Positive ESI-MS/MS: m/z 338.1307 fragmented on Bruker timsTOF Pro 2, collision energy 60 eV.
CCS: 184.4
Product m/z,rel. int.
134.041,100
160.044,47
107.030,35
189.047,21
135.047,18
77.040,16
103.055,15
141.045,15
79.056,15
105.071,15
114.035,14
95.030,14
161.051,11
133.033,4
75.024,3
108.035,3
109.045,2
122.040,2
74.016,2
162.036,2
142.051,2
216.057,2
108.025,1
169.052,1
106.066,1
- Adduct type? [M+H]+
- Exact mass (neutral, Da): 337.1227
- Best-fit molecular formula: C19H16FN3O2
- Structure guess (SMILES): CCc1ccc(NC(=O)c2nn(-c3ccc(F)cc3)ccc2=O)cc1
- Name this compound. N-(4-ethylphenyl)-1-(4-fluorophenyl)-4-oxo-1,4-dihydropyridazine-3-carboxamide
